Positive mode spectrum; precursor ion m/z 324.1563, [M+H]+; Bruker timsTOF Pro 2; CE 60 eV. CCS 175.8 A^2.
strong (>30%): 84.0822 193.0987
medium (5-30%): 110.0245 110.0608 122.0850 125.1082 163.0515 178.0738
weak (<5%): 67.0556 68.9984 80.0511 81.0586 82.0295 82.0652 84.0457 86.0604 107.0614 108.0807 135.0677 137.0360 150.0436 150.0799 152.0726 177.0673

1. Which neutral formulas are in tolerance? C16H25N3S2 (+0.1 ppm), C21H19F2N (+1.4 ppm), C15H21N3O5 (+2.8 ppm), C13H23F2N3O2S (+3.5 ppm); 34 CHNOPSFCl formulas within 10 ppm
2. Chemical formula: C15H21N3O5
3. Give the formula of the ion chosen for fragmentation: C15H22N3O5+
4. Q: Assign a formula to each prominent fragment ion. 193.0987 C10H13N2O2+, 125.1082 C7H13N2+, 122.0850 C7H10N2+
5. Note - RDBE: 7
6. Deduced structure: Cc1nc(C(C)(C)C)[nH]c(=O)c1C(=O)N1CCOC(C(=O)O)C1
